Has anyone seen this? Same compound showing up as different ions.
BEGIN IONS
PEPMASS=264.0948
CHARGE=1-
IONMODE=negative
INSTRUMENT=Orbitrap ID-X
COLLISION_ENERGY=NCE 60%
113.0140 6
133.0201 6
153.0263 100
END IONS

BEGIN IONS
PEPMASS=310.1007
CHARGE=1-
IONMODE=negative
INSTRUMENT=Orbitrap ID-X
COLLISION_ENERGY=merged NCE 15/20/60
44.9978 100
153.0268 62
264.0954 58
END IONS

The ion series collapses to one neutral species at 265.1021 from 264.0948 as [M-H]-; 265.1025 from 310.1007 as [M+HCOO]-.
Q: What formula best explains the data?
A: C13H13F2N3O
Q: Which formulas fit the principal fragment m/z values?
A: from the [M+HCOO]- precursor, 264.0954 C13H12F2N3O-; 153.0268 C7H3F2N2-
Q: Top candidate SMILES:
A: O=C(CCn1cnc2cc(F)c(F)cc21)NC1CC1
